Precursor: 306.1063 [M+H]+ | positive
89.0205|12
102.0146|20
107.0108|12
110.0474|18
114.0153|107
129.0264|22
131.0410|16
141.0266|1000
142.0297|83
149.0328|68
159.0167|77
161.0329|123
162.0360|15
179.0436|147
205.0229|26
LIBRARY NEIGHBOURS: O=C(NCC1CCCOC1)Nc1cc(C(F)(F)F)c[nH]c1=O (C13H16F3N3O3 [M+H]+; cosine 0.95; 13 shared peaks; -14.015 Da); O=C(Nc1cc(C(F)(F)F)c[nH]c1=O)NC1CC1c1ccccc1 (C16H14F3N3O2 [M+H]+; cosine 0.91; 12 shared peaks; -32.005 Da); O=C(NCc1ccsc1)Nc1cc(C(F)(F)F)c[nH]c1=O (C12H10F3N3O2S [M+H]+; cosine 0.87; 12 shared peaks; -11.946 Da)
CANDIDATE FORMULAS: C12H14F3N3O3 (+1.0 ppm), C9H15N5O7 (+6.1 ppm), C11H20N3O3PS (+8.9 ppm); 43 CHNOPSFCl formulas within 10 ppm
FORMULA: C12H14F3N3O3
FRAGMENTS: 179.0436 C6H6F3N2O+; 161.0329 C6H4F3N2+; 114.0153 C5H2F2N+
SMILES: O=C(NCC1CCOC1)Nc1cc(C(F)(F)F)c[nH]c1=O
INSTRUMENT: Bruker timsTOF Pro 2
COLLISION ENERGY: 60 eV
CCS: 162.1
